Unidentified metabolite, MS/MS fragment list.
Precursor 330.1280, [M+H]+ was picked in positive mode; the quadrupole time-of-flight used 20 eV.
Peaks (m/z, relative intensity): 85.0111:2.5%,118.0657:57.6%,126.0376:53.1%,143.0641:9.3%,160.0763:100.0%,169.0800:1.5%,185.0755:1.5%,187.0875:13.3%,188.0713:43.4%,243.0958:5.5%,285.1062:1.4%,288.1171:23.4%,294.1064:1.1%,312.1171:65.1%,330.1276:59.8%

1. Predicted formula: C17H19N3O2S
2. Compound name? (2S)-1-acetyl-N-[(2,5-dimethyl-1,3-thiazol-4-yl)methyl]-2,3-dihydro-1H-indole-2-carboxamide
3. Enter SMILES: c1cccc2c1CC(C(=O)NCc1nc(C)sc1C)N2C(C)=O
